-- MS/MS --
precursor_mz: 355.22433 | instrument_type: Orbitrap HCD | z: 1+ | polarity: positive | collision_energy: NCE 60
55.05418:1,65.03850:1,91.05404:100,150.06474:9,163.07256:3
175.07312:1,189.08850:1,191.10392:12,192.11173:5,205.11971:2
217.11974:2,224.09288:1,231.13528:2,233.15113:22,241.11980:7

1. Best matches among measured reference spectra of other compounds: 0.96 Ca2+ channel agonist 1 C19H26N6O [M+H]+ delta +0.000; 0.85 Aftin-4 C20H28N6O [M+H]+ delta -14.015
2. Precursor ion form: [M+H]+
3. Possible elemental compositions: C19H26N6O (+0.7 ppm), C15H31FN2O6 (+1.2 ppm), C17H36FO2PS (+3.6 ppm), C18H30N2O5 (+4.5 ppm); 18 CHNOPSFCl formulas within 5 ppm
4. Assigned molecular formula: C19H26N6O
5. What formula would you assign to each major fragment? 241.11980 C12H13N6+, 233.15113 C11H17N6+, 192.11173 C8H12N6+, 191.10392 C8H11N6+, 91.05404 C7H7+
6. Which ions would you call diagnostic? 91.05404 = benzyl/tropylium
7. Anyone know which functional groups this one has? alcohol; benzene ring; imidazole; pyrimidine
8. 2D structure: CCC(CO)Nc1nc(NCc2ccccc2)c2ncn(C(C)C)c2n1
9. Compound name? roscovitine
10. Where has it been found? Ophioparma ventosa
